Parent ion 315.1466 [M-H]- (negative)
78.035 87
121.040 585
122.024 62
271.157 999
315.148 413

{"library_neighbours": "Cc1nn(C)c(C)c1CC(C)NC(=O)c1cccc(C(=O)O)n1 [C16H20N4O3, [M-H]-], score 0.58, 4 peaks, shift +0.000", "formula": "C16H20N4O3", "fragments": "271.157 C15H19N4O-, 121.040 C6H5N2O-, 78.035 C5H4N-", "smiles": "CCC(NC(=O)c1cc(C(=O)O)ccn1)c1c(C)nn(C)c1C", "name": "2-{[1-(1,3,5-trimethyl-1H-pyrazol-4-yl)propyl]carbamoyl}pyridine-4-carboxylic acid", "instrument": "Bruker timsTOF Pro 2", "collision_energy": "20/40/60 eV combined", "ccs": "188.2"}
